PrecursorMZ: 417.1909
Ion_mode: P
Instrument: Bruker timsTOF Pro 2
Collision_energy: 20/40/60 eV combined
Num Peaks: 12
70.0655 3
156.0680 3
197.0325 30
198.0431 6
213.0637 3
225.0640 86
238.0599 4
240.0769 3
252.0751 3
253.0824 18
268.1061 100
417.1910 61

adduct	[M+H]+
neutral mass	416.1824
precursor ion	C22H24F3N4O+
fragments	268.1061 C13H13F3N3+; 238.0599 C11H7F3N3+; 225.0640 C11H8F3N2+; 197.0325 C9H4F3N2+; 156.0680 C10H8N2+
formula	C22H23F3N4O
rdbe	12
groups	amide, tertiary amine, aniline nitrogen, nitrile, benzene ring, piperazine, trifluoromethyl
smiles	Cc1cccc(C)c1NC(=O)CN1CCN(c2ccc(C(F)(F)F)cc2C#N)CC1
